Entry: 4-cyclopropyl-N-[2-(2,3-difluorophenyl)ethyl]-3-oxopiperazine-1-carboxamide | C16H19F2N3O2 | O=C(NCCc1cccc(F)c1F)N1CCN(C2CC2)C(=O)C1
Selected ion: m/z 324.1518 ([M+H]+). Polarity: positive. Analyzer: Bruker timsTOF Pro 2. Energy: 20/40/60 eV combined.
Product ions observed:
Mass,rel_int
70.0654,5.4
82.0652,4.6
84.0685,5.2
84.0808,19.8
96.0809,5.3
111.0917,3.0
113.1079,100.0
139.0870,30.4
141.0514,3.5
141.1028,15.8
296.1579,4.0
324.1520,7.4
